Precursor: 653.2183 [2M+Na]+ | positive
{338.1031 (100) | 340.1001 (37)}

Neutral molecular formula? C17H18ClN3O
Which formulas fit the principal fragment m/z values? 338.1031 C17H18ClN3NaO+
Instrument: Bruker timsTOF Pro 2
Which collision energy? 40 eV
Collision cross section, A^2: 259.0
